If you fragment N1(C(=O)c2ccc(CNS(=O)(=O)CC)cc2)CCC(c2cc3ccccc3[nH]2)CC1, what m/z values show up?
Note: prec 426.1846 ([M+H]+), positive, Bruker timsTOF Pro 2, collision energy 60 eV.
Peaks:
77.039	84	C6H5+
104.050	451	C7H6N+
132.045	999	C8H6NO+
226.054	26	C10H12NO3S+
Collision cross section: 197.4
